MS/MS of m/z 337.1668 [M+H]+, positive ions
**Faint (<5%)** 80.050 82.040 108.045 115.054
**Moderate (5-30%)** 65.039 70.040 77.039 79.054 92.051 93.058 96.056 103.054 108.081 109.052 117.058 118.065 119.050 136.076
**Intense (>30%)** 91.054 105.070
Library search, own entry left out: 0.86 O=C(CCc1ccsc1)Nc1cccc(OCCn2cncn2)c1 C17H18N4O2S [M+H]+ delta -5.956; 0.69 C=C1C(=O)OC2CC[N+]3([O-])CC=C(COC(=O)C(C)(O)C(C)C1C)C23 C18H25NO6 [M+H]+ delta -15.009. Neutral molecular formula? C19H20N4O2. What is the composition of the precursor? C19H21N4O2+. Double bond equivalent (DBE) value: 12. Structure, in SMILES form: O=C(CCc1ccccc1)Nc1cccc(OCCn2cncn2)c1. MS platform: Bruker timsTOF Pro 2. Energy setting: 60 eV. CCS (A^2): 171.3.
